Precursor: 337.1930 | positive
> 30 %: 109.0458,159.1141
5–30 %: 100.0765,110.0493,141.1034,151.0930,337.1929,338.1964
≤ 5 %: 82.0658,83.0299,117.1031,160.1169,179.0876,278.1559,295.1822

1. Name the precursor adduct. [M+H]+
2. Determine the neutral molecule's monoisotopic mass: 336.1849
3. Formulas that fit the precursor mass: C20H29ClO2 (+0.3 ppm), C18H25FN2O3 (+2.4 ppm), C16H27F3N2S (+3.0 ppm); 33 CHNOPSFCl formulas within 10 ppm
4. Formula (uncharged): C18H25FN2O3
5. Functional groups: amide; benzene ring; morpholine; aryl fluoride
6. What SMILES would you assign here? CC(=O)NCC1CN(C(=O)C(C)CCc2ccccc2F)CCO1
7. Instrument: Bruker timsTOF Pro 2
8. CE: stepped 20/40/60 eV
9. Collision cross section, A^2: 174.4
